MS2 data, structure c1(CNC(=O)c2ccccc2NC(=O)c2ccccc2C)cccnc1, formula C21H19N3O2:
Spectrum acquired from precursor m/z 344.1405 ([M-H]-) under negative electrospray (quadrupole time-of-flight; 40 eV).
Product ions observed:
91.0549 / 40 | 92.0500 / 7 | 105.0453 / 10 | 118.0306 / 22 | 133.0409 / 6 | 135.0457 / 14 | 166.0657 / 13 | 182.0976 / 26 | 194.0610 / 14 | 208.0766 / 22 | 210.0923 / 100 | 221.0840 / 6 | 225.1032 / 50 | 226.0988 / 7 | 234.0677 / 36 | 235.0877 / 6 | 238.0864 / 6 | 252.0776 / 42 | 326.1295 / 55 | 344.1409 / 14
Collision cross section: 182.3
